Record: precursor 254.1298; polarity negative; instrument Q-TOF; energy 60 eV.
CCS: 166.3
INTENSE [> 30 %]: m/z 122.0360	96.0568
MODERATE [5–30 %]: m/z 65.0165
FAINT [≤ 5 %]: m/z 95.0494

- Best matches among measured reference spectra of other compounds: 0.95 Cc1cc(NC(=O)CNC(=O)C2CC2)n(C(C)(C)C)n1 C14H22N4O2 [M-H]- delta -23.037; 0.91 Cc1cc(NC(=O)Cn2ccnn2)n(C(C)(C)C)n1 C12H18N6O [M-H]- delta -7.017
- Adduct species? [M-H]-
- Possible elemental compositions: C15H17N3O (-0.3 ppm), C7H21N5O3S (+2.2 ppm), C12H18FN3O2 (-4.8 ppm), C9H19F2N3O3 (-9.3 ppm); 11 CHNOPSFCl formulas within 10 ppm
- Determine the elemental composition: C15H17N3O
- Structure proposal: Cc1cc(NC(=O)CC2CC2c2ccccc2)[nH]n1
- Which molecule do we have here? N-(3-methyl-1H-pyrazol-5-yl)-2-[(1S,2R)-2-phenylcyclopropyl]acetamide
